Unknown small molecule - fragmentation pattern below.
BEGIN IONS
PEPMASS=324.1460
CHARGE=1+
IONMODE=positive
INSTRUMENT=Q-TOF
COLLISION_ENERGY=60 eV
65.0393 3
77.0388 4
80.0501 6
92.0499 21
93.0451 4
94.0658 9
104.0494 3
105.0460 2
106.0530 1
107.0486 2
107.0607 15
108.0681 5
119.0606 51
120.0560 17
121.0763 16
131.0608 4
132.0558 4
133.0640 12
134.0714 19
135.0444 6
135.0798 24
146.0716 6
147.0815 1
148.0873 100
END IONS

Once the [M+H]+ adduct is accounted for, M = 324.1460 - 1.0073 = 323.1387 Da.
36 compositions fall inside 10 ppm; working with C17H17N5O2 (+1.5 ppm; RDBE 12).
Here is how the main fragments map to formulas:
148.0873 C8H10N3+, loss of C9H8N2O2
134.0714 C7H8N3+, loss of C10H10N2O2
120.0560 C6H6N3+, loss of C11H12N2O2
119.0606 C7H7N2+, loss of C10H11N3O2
92.0499 C6H6N+, loss of C11H12N4O2
Cleaved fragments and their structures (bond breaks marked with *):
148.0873 *CN1CCc2cncnc2C1
134.0714 *N1CCc2cncnc2C1
119.0606 *CCc1cncnc1C*
Record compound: 2-(4-methoxyphenyl)-5-({5H,6H,7H,8H-pyrido[3,4-d]pyrimidin-7-yl}methyl)-1,3,4-oxadiazole [C17H17N5O2] COc1ccc(-c2nnc(CN3CCc4cncnc4C3)o2)cc1
